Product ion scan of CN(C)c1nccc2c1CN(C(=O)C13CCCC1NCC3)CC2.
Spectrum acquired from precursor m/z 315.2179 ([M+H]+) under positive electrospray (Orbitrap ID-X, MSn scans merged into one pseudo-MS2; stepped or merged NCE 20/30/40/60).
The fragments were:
110.096:100[C7H12N+] 178.134:84[C10H16N3+] 149.107:77[C9H13N2+] 315.218:70[C18H27N4O+] 163.123:42[C10H15N2+] 206.129:38[C11H16N3O+] 147.092:15[C9H11N2+] 82.065:14[C5H8N+]
